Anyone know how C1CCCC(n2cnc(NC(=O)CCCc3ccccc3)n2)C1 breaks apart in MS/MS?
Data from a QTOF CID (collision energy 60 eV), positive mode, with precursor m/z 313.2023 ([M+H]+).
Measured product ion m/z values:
[129.070 12] <C10H9+>
[128.062 8] <C10H8+>
[127.055 3] <C10H7+>
[91.054 25] <C7H7+>
[85.051 100] <C2H5N4+>
